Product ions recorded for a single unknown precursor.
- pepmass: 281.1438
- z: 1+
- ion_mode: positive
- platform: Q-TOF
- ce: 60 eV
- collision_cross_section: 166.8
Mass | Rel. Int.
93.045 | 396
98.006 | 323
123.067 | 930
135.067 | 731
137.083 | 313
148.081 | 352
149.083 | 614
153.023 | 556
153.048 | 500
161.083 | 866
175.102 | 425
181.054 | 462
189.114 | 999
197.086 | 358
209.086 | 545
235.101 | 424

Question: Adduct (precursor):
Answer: [M+H]+
Question: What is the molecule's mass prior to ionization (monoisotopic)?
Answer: 280.1358
Question: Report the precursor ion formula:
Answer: C13H21N4OS+
Question: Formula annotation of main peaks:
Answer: 189.114 C10H13N4+, 161.083 C8H9N4+, 149.083 C7H9N4+, 135.067 C6H7N4+, 123.067 C5H7N4+
Question: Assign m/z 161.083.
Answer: C8H9N4+
Question: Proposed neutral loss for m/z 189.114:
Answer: C3H8OS
Question: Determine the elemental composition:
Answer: C13H20N4OS
Question: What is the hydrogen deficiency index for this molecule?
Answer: 6
Question: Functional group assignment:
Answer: alcohol; aniline nitrogen; thioether; pyrrolidine; pyrimidine
Question: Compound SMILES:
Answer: OCC1CCCN1c1cc(N2CCSCC2)ncn1
